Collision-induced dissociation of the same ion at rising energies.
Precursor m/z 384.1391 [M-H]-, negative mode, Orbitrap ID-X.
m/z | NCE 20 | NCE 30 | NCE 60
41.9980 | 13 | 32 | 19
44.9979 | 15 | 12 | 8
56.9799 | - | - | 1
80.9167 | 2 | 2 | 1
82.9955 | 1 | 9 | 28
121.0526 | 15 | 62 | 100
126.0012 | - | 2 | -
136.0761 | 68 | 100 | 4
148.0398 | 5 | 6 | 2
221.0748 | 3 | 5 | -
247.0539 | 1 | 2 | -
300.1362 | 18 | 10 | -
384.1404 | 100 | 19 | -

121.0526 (C7H7NO-) becomes the base peak at high energy, while 384.1404 (C20H22N3O3S-) holds that role at low energy.
FRAGMENTS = 300.1362 C16H18N3O3-; 136.0761 C8H10NO-; 121.0526 C7H7NO-; 82.9955 C4H3S-; 41.9980 CNO-
FORMULA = C20H23N3O3S
SMILES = C(=O)(Nc1cc(C)ccc1OC)N1CC2CC(NC(=O)c3cccs3)C1C2
